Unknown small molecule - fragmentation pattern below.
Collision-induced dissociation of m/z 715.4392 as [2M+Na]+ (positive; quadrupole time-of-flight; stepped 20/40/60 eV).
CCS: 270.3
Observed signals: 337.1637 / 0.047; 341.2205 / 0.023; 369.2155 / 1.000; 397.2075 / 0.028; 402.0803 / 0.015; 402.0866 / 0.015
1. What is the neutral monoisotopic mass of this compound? 346.2256
2. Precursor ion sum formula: C40H60N4NaO6+
3. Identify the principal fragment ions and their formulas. 369.2155 C20H30N2NaO3+
4. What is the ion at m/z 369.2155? C20H30N2NaO3+
5. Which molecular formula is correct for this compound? C20H30N2O3
6. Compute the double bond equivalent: 7
7. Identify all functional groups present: amide; methoxy; benzene ring; pyrrolidine
8. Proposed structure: CCCC(=O)N1CCCC1C(=O)NCC(C)(C)c1ccc(OC)cc1
